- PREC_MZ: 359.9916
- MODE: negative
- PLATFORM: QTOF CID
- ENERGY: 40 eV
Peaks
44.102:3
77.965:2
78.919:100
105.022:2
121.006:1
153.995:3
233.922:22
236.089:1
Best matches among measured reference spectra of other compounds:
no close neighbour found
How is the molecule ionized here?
[M-H]-
Molecular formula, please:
C13H16BrNO4S
What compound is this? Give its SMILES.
O=C(O)CCC1CCCN1S(=O)(=O)c1ccccc1Br
